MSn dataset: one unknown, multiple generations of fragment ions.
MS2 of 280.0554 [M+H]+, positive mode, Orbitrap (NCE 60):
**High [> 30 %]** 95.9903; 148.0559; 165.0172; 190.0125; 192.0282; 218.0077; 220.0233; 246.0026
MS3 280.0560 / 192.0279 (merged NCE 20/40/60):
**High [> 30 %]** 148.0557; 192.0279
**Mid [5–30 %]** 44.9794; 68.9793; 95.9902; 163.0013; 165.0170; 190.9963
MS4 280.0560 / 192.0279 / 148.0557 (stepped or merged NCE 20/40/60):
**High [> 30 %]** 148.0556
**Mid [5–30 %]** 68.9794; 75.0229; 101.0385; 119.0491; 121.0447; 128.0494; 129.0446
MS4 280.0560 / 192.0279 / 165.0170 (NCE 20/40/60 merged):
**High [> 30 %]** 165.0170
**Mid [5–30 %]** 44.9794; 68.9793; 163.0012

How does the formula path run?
C12H11FN3O2S+, minus C2H4N2O2 gives C10H7FNS+, minus CS gives C9H7FN+
C12H11FN3O2S+, minus C2H4N2O2 gives C10H7FNS+, minus CHN gives C9H6FS+
FORMULA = C12H10FN3O2S
CLASS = Thiophenes / Thiophene carboxylic acids and derivatives
SMILES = NC(=O)Nc1sc(-c2ccc(F)cc2)cc1C(N)=O
NAME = TPCA-1
